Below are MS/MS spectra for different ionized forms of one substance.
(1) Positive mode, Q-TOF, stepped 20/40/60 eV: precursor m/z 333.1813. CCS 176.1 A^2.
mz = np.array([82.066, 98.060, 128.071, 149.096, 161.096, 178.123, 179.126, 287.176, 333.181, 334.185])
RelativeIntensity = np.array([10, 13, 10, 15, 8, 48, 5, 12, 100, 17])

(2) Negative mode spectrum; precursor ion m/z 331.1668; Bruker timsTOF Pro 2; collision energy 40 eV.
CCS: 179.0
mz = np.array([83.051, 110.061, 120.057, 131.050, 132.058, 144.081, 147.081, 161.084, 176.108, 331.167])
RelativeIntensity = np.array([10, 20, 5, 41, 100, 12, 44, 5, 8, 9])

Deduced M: 332.1740 from 333.1813 as [M+H]+, 332.1741 from 331.1668 as [M-H]-.
- Assigned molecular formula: C18H24N2O4
- Can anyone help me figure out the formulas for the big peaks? from the [M+H]+ precursor, 287.176 C17H23N2O2+, 178.123 C11H16NO+, 149.096 C10H13O+, 128.071 C6H10NO2+, 98.060 C5H8NO+
- Structure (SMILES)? O=C(O)C1CCC(C(=O)N2CCc3cccc(OC)c3CC2)CN1
